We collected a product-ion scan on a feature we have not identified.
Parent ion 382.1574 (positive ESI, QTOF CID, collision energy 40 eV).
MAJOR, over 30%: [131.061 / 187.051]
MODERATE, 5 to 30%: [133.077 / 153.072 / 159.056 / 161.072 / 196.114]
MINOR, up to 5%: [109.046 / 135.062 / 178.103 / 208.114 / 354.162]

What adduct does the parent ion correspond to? [M+H]+. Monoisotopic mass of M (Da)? 381.1489. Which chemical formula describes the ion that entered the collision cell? C21H21FN3O3+. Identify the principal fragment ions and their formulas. 354.162 C20H21FN3O2+, 208.114 C12H15FNO+, 196.114 C11H15FNO+, 178.103 C11H13FN+, 153.072 C9H10FO+. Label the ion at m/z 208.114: C12H15FNO+. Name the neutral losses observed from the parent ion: CO (carbon monoxide) to 354.162. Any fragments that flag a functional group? 109.046 = fluorobenzyl. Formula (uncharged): C21H20FN3O3. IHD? 13. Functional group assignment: amide, benzene ring, morpholine, aryl fluoride. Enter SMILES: CC1C(c2cccc(F)c2)OCCN1C(=O)Cn1c(=O)cnc2ccccc21.
